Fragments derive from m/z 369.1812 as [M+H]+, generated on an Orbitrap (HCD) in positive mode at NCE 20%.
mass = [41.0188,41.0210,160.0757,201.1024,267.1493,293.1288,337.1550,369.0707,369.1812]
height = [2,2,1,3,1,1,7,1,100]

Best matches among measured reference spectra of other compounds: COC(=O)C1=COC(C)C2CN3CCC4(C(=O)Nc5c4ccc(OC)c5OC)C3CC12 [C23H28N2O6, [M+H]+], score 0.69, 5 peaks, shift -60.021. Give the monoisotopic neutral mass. 368.1736. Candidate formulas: C21H24N2O4 (+0.9 ppm), C16H27F3N2O2S (-1.7 ppm), C18H25FN2O5 (-2.2 ppm), C9H24F4N8OS (+2.5 ppm), C11H25FN8O3S (-4.1 ppm); 32 CHNOPSFCl formulas within 5 ppm. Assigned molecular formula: C21H24N2O4. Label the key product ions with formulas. 337.1550 C20H21N2O3+. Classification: Organoheterocyclic compounds / Indolizidines. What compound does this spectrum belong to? Uncarine A. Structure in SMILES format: COC(=O)C1=COC(C)C2CN3CCC4(C(=O)Nc5ccccc54)C3CC12. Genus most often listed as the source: Uncaria.
